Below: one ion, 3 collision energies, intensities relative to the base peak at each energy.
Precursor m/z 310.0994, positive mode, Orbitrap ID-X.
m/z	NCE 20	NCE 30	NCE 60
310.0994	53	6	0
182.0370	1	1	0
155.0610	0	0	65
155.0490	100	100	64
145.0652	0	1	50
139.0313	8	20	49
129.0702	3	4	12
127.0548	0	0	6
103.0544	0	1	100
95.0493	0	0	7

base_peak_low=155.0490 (C11H7O+); base_peak_high=103.0544 (C8H7+)
1. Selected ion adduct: [M+H]+
2. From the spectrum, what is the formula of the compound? C19H16ClNO
3. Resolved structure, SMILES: O=C(NCCc1cccc(Cl)c1)c1cccc2ccccc12
